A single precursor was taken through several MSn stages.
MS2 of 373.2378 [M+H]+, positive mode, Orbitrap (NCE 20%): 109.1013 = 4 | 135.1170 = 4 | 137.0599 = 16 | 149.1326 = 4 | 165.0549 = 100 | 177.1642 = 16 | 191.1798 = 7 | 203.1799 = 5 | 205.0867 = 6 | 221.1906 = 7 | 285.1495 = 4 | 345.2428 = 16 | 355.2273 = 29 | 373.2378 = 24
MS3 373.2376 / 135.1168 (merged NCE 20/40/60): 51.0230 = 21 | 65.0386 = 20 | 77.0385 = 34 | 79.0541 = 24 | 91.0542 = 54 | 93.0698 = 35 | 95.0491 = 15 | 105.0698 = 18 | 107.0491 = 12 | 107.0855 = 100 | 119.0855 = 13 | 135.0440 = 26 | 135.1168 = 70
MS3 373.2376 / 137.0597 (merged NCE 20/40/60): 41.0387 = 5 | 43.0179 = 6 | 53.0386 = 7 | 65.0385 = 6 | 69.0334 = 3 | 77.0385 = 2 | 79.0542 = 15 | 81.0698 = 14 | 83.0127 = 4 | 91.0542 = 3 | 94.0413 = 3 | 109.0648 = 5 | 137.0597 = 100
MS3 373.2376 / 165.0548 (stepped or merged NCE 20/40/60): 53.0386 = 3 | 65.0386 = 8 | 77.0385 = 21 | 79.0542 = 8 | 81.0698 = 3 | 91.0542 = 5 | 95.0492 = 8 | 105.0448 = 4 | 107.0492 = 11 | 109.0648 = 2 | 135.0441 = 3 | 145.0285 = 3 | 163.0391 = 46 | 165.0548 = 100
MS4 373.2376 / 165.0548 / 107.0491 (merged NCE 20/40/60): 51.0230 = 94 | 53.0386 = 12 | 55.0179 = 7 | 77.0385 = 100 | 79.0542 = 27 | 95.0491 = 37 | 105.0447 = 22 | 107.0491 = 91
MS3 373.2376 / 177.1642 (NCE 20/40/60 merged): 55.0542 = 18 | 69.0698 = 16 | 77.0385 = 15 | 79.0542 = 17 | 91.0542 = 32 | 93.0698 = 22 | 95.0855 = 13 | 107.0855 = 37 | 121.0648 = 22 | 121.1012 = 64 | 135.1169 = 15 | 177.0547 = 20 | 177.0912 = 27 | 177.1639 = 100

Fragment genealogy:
C23H33O4+, minus C13H18O4 gives C10H15+
C23H33O4+, minus C15H24O2 gives C8H9O2+
C23H33O4+, minus C14H24O gives C9H9O3+, minus C2H2O2 gives C7H7O+
C23H33O4+, minus C10H12O4 gives C13H21+
Formula: C23H32O4
Class: Organic oxygen compounds > Organooxygen compounds > Carbonyl compounds
Name: LL-Z1272.Episilon
Smiles: CC(=CCc1c(O)cc(C)c(C=O)c1O)CCC1(C)C(C)CCC(=O)C1C
